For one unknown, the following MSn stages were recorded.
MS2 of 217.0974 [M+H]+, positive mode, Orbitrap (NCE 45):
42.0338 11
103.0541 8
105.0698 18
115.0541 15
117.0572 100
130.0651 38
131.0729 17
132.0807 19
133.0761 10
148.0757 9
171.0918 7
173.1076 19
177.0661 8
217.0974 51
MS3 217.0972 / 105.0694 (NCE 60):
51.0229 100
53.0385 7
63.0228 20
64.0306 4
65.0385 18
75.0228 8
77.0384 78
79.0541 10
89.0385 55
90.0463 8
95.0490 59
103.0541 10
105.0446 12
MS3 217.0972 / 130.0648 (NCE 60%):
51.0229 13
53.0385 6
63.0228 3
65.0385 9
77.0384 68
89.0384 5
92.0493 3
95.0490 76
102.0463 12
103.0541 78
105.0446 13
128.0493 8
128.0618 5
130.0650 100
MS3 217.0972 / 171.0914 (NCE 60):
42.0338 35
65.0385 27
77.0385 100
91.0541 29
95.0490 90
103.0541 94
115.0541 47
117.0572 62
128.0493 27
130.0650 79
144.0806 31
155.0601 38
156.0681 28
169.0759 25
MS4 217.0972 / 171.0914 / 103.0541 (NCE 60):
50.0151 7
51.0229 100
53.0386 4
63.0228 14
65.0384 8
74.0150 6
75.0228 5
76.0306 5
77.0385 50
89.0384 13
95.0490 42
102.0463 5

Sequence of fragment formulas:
C12H13N2O2+, minus CH2O2 gives C11H11N2+
1. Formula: C12H12N2O2
2. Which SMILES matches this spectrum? Cc1cc(C)n(-c2ccc(C(=O)O)cc2)n1
